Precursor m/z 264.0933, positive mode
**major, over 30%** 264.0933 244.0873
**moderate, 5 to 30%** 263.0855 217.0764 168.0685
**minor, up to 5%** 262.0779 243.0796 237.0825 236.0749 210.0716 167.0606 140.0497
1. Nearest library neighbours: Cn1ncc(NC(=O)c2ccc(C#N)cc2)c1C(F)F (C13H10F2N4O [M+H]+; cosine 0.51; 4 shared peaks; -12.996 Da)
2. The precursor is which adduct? [M+H]+
3. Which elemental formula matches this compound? C16H10FN3
4. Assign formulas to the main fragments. 263.0855 C16H10FN3+, 244.0873 C16H10N3+, 168.0685 C11H8N2+, 167.0606 C11H7N2+
5. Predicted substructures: benzene ring; pyridine; indole; aryl fluoride
6. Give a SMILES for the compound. Fc1ccc(-c2ccc3c(c2)[nH]c2ccncc23)cn1
7. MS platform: Orbitrap ID-X
8. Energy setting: 60% (normalized)
